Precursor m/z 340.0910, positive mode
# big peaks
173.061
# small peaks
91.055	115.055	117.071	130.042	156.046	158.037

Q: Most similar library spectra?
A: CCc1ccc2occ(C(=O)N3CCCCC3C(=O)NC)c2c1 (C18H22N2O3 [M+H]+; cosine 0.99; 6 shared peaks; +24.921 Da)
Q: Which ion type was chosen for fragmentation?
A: [M+H]+
Q: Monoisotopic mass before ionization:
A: 339.0831
Q: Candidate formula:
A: C15H12F3N3O3
Q: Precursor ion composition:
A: C15H13F3N3O3+
Q: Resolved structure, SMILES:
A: CCc1ccc2occ(C(=O)NCc3noc(C(F)(F)F)n3)c2c1
Q: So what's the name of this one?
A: 5-ethyl-N-{[5-(trifluoromethyl)-1,2,4-oxadiazol-3-yl]methyl}-1-benzofuran-3-carboxamide
Q: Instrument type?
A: Bruker timsTOF Pro 2
Q: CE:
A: 40 eV
Q: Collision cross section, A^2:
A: 175.1
